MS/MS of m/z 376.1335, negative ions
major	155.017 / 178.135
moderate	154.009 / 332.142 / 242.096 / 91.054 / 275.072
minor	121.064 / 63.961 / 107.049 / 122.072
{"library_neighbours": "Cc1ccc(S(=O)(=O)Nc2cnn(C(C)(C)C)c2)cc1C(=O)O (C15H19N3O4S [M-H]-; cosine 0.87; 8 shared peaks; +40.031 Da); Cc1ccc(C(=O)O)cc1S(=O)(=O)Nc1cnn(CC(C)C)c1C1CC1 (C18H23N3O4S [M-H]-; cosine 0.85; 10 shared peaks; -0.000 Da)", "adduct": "[M-H]-", "formula": "C18H23N3O4S", "fragments": "332.142 C17H22N3O2S-; 242.096 C10H16N3O2S-; 178.135 C10H16N3-; 155.017 C7H7O2S-; 154.009 C5H4N3OS-", "smiles": "Cc1ccc(S(=O)(=O)Nc2cnn(CC(C)C)c2C2CC2)cc1C(=O)O", "instrument": "Bruker timsTOF Pro 2", "collision_energy": "40 eV", "ccs": "193.0"}
